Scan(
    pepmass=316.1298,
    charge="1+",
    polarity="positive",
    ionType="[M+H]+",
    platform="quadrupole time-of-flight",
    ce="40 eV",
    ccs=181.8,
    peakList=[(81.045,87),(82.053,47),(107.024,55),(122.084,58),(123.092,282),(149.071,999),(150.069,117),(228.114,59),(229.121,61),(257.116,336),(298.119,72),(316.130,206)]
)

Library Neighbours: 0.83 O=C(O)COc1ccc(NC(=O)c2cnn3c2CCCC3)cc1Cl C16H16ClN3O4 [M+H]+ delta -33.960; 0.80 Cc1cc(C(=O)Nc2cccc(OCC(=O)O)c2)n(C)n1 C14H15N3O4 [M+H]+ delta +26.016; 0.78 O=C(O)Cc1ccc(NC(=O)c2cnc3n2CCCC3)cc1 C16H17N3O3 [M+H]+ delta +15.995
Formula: C16H17N3O4
Precursor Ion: C16H18N3O4+
Fragments: 149.071 C8H9N2O+; 123.092 C7H11N2+; 81.045 C4H5N2+
Name: 4-{5H,6H,7H,8H-imidazo[1,2-a]pyridine-3-amido}-2-methoxybenzoic acid
Smiles: COc1cc(NC(=O)c2cnc3n2CCCC3)ccc1C(=O)O
